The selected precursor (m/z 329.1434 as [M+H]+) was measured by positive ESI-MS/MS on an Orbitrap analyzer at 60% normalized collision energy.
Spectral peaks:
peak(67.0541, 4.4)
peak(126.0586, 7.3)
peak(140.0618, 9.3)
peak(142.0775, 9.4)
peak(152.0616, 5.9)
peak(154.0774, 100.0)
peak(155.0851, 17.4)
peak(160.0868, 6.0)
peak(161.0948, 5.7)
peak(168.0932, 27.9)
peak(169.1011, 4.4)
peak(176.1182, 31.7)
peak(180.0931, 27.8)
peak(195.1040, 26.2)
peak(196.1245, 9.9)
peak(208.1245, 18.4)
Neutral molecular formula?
C14H21FN4O2S
What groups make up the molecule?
sulfonamide; piperidine; pyrimidine; aryl fluoride
Q: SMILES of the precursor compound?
S(=O)(=O)(NC1CCN(c2ncnc(CC)c2F)CC1)C1CC1
